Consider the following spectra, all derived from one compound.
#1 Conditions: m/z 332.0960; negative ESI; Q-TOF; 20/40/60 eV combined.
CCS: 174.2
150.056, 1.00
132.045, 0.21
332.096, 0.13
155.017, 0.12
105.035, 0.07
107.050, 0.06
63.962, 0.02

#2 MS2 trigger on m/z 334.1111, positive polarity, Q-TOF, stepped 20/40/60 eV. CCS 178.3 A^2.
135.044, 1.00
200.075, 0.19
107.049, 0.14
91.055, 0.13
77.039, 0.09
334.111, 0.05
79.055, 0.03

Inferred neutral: 333.1033 from 332.0960 as [M-H]-, 333.1038 from 334.1111 as [M+H]+
Formula	C17H19NO4S
Fragments	from the [M-H]- precursor, 155.017 C7H7O2S-; 150.056 C8H8NO2-; 132.045 C8H6NO-; 107.050 C7H7O-; 105.035 C7H5O-
Smiles	c1(CS(=O)(=O)CCNC(=O)c2cc(C)ccc2O)ccccc1
